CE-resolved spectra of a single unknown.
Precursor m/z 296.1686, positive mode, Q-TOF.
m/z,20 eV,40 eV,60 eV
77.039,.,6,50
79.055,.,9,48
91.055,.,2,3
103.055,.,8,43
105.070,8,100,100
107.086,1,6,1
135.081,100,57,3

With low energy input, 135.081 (C9H11O+) is the prominent product ion; with high energy input, 105.070 (C8H9+) is.
Ionization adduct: [M+H]+
Main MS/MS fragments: 135.081 C9H11O+, 105.070 C8H9+, 103.055 C8H7+, 79.055 C6H7+, 77.039 C6H5+
Molecular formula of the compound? C16H25NO2S
Which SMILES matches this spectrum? COc1ccc(C)cc1CSC(C)C(=O)NC(C)(C)C
